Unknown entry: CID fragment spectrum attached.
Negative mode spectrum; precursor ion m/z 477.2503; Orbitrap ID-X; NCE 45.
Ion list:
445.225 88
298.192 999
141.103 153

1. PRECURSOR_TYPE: [M-H]-
2. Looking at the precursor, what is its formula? C27H33N4O4-
3. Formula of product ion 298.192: C18H24N3O-
4. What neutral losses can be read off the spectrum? CH4O (methanol) to 445.225
5. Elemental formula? C27H34N4O4
6. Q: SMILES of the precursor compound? COC(=O)c1c(C)[nH]c(C(=O)N2CCC(CC(=O)NCCc3c[nH]c4ccc(C)cc34)CC2)c1C
